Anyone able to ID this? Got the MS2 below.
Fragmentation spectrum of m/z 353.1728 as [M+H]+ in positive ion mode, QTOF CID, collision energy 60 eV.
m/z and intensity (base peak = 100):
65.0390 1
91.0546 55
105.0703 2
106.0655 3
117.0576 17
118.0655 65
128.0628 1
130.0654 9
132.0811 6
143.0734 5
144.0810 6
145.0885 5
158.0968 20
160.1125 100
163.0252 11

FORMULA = C18H20N6O2
SMILES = n1[nH]c2c(=O)[nH]cnc2c1C(=O)N(C)Cc1ccccc1N1CCCC1
